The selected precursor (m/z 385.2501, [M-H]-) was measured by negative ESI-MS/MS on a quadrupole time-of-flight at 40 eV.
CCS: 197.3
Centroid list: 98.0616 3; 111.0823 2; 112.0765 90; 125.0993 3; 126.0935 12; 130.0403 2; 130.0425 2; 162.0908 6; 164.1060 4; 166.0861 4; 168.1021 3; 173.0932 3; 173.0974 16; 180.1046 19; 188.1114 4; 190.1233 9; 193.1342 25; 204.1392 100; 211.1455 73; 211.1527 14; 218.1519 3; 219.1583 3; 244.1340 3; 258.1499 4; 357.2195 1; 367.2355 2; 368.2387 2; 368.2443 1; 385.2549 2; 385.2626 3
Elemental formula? C23H34N2O3. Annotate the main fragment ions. 211.1455 C11H19N2O2-, 204.1392 C13H18NO-, 112.0765 C6H10NO-. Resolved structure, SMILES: CC(C)C(CC(=O)N1CCC(O)(CNC(=O)C2(C)CCC2)C1)c1ccccc1.
